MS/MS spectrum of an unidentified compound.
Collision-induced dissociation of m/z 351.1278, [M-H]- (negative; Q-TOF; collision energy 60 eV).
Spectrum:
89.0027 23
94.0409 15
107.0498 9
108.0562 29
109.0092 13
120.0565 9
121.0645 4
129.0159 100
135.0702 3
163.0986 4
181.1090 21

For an [M-H]- ion, the uncharged species has mass 351.1278 + 1.0073 = 352.1351 Da.
Elemental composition C16H18F2N4O3 (+1.1 ppm, RDBE 9), picked from 78 formulas within 10 ppm.
My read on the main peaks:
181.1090 C8H13N4O-, loss of C8H4F2O2
163.0986 C8H11N4-, loss of C8H6F2O3
129.0159 C6H3F2O-, loss of C10H14N4O2
120.0565 C6H6N3-, loss of C10H11F2NO3
109.0092 C6H2FO-, loss of C10H15FN4O2
108.0562 C5H6N3-, loss of C11H11F2NO3
107.0498 C7H7O-, loss of C9H10F2N4O2
94.0409 C4H4N3-, loss of C12H13F2NO3
89.0027 C6HO-, loss of C10H16F2N4O2
Our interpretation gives 2-(2,4-difluorophenoxy)-N-methyl-N-{[(2S,3S)-3-(1H-1,2,4-triazol-5-yl)oxolan-2-yl]methyl}acetamide (C16H18F2N4O3): c1c(F)ccc(OCC(=O)N(C)CC2OCCC2c2ncn[nH]2)c1F
